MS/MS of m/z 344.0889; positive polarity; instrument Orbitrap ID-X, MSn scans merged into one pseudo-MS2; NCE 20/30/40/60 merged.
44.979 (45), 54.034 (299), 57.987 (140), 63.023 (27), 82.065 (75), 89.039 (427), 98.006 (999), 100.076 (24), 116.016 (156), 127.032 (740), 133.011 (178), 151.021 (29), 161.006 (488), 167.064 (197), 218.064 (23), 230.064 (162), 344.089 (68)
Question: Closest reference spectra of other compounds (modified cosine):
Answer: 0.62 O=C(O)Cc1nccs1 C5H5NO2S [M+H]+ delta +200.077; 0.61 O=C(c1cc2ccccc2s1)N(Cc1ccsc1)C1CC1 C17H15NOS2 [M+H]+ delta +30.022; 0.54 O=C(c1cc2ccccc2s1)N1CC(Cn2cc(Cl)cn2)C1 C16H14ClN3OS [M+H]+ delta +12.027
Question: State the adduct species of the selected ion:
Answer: [M+H]+
Question: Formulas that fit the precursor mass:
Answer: C13H14FN3O7 (+0.1 ppm), C12H20F2NO4PS (-0.7 ppm), C17H17N3OS2 (+0.9 ppm), C14H18FN3O2S2 (-2.4 ppm); 42 CHNOPSFCl formulas within 5 ppm
Question: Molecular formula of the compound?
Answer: C17H17N3OS2
Question: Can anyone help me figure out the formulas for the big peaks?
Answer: 230.064 C13H12NOS+, 167.064 C8H11N2S+, 161.006 C9H5OS+, 133.011 C8H5S+, 127.032 C5H7N2S+, 98.006 C4H4NS+, 82.065 C5H8N+, 54.034 C3H4N+
Question: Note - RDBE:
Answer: 11
Question: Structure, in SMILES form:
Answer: O=C(NCC1CCN1Cc1nccs1)c1csc2ccccc12
